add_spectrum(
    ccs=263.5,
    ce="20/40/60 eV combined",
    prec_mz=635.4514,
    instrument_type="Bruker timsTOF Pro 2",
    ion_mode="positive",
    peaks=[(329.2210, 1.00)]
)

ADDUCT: [2M+Na]+
NEUTRAL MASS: 306.2307
FORMULA: C18H30N2O2
FRAGMENTS: 329.2210 C18H30N2NaO2+
